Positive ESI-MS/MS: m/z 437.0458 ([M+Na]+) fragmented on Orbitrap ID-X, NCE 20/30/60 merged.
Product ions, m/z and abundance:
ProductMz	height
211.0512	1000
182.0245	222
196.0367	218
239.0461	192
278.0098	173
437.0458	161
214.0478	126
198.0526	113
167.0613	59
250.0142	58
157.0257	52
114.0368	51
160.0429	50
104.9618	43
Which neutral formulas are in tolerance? C14H10ClF3N8O2 (-0.4 ppm), C13H11FN6O9 (-1.4 ppm), C16H18N2O7S2 (+2.5 ppm), C12H14F3N4O7P (+3.3 ppm); 144 CHNOPSFCl formulas within 5 ppm. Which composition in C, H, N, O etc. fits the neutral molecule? C16H18N2O7S2. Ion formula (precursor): C16H18N2NaO7S2+. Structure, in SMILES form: CC1(C)SC2C(NC(=O)C(c3ccccc3)S(=O)(=O)O)C(=O)N2C1C(=O)O. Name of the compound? Sulbenicillin.
